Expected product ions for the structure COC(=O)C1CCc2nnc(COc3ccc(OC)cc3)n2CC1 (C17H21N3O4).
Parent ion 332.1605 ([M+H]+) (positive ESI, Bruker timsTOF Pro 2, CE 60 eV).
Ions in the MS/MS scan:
over 30% | 122.0717
5 to 30% | 82.0529	97.0641	136.0870	148.0869	150.1034
up to 5% | 81.0455	110.0717	134.0712
